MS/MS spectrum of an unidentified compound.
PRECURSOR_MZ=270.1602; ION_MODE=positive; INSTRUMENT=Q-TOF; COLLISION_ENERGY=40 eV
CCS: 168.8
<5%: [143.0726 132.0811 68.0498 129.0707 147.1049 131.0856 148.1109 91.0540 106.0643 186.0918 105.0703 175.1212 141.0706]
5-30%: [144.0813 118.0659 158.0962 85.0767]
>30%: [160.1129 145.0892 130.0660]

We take [M+H]+, so the intact neutral weighs 270.1602 - 1.0073 = 269.1529 Da.
Of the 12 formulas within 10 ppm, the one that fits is C16H19N3O (+0.4 ppm, RDBE 9).
The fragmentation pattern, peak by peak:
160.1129 C11H14N+, loss of C5H6N2O
145.0892 C10H11N+, loss of C6H9N2O
144.0813 C10H10N+, loss of C6H10N2O
130.0660 C9H8N+, loss of C7H12N2O
118.0659 C8H8N+, loss of C8H12N2O
We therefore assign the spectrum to c1cc2c(c(NCc3nc(C4CC4)no3)c1)CCCC2, a compound of formula C16H19N3O.
